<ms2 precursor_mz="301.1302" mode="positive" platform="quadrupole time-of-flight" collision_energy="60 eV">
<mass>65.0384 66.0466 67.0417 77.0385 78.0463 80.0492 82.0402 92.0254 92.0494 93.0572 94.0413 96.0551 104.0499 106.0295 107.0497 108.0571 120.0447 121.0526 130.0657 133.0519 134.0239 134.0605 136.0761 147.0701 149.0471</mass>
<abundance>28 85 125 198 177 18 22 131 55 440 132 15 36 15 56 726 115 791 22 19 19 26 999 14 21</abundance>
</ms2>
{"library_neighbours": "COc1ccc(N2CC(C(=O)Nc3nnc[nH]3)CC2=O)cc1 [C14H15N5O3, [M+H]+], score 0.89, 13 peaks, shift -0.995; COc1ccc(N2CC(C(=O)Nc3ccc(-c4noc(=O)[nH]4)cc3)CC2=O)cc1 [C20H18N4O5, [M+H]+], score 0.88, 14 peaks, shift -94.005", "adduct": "[M+H]+", "candidate_formulas": "C15H16N4O3 (+2.3 ppm), C9H18F2N4O5 (-5.3 ppm), C15H16F4N2 (-6.8 ppm), C8H21FN6OS2 (+9.0 ppm); 37 CHNOPSFCl formulas within 10 ppm", "formula": "C15H16N4O3", "rdbe": "10", "smiles": "COc1ccc(N2CC(C(=O)Nc3cn[nH]c3)CC2=O)cc1"}
